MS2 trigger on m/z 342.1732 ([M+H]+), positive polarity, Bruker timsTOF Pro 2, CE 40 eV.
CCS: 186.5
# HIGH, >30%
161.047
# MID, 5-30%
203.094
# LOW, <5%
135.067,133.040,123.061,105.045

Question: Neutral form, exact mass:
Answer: 341.1652
Question: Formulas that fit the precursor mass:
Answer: C18H20FN5O (+2.2 ppm), C13H20F5N5 (+6.0 ppm), C13H23N7O2S (+7.4 ppm), C9H24ClN9O3 (-9.2 ppm); 37 CHNOPSFCl formulas within 10 ppm
Question: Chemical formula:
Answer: C18H20FN5O
Question: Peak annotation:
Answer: 203.094 C10H11N4O+; 161.047 C7H5N4O+
Question: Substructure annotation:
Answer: urea, benzene ring, pyridine, pyrazole, aryl fluoride
Question: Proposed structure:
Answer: c1ccc(F)c(CCNC(=O)Nc2cnc3c(cnn3C(C)C)c2)c1
Question: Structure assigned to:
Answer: 1-[2-(2-fluorophenyl)ethyl]-3-[1-(propan-2-yl)-1H-pyrazolo[3,4-b]pyridin-5-yl]urea
